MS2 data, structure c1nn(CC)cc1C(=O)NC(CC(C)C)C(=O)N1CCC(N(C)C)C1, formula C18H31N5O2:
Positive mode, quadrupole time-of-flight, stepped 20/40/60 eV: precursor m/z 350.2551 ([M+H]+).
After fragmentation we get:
{"moz": [123.056,115.124,95.025,350.256,208.145,236.140,87.092], "h": [1.00,0.60,0.34,0.27,0.23,0.18,0.13]}
CCS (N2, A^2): 190.2
